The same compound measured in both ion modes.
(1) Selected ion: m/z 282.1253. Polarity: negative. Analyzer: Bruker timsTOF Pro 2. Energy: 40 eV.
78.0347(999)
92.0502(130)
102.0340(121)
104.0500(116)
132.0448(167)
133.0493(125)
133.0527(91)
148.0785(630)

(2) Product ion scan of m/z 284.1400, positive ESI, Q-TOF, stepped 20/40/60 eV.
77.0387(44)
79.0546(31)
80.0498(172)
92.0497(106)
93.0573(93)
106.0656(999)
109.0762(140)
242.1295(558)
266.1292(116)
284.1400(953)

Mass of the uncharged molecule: 283.1326 from 282.1253 as [M-H]-, 283.1327 from 284.1400 as [M+H]+.
FORMULA: C16H17N3O2
FRAGMENTS: from the [M-H]- precursor, 132.0448 C8H6NO-, 104.0500 C7H6N-, 102.0340 C7H4N-, 92.0502 C6H6N-, 78.0347 C5H4N-
SMILES: CC(=O)Nc1ccc(CC(=O)NCc2ccncc2)cc1
